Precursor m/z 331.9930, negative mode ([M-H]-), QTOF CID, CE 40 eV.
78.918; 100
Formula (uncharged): C15H12BrNO3
What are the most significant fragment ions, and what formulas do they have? 78.918 Br-
double_bond_equivalents: 10
Functional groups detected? carboxylic acid; amide; benzene ring; aryl bromide
What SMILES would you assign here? c1ccc(C(=O)NCc2cccc(C(=O)O)c2)c(Br)c1
Q: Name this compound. 3-{[(2-bromophenyl)formamido]methyl}benzoic acid
